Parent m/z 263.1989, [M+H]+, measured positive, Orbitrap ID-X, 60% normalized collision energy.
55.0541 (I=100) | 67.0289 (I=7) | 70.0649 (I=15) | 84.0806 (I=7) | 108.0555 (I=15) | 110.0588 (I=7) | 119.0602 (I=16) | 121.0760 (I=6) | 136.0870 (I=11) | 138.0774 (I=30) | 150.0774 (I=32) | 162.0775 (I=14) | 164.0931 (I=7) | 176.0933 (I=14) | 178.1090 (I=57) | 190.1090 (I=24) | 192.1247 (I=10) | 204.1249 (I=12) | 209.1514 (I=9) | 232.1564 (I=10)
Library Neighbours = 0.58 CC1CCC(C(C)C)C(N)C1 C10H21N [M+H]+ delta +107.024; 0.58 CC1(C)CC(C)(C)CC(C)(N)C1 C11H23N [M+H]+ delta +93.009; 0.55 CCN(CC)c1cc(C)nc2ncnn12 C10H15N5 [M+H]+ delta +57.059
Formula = C13H22N6
Smiles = CNC1CCN(c2cc(NCC3CC3)nc(N)n2)C1
Name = Adriforant
